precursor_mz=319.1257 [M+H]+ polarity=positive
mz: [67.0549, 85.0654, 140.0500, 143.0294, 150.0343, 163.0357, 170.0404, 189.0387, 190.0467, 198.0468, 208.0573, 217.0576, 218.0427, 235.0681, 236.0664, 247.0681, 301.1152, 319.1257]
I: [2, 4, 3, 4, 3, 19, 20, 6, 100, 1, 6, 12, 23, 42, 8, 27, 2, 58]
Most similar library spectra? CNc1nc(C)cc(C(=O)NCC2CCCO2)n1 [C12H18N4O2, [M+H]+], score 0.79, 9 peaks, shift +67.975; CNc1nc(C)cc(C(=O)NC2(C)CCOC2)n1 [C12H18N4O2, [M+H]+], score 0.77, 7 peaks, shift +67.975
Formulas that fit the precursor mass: C17H16F2N2O2 (+1.4 ppm), C7H17F3N8OS (-4.4 ppm), C16H21ClF2O2 (-4.4 ppm), C13H23N2O3PS (+5.4 ppm), C10H21F2N2O5P (+8.8 ppm); 56 CHNOPSFCl formulas within 10 ppm
What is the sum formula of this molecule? C17H16F2N2O2
Which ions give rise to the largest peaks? 247.0681 C13H9F2N2O+, 235.0681 C12H9F2N2O+, 190.0467 C11H6F2N+
Count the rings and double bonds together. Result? 10
Translate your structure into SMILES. c1(F)ccc(F)cc1-c1ccc(C(=O)NC2CCOCC2)nc1
Which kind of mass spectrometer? Bruker timsTOF Pro 2
CE: stepped 20/40/60 eV
CCS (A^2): 179.5
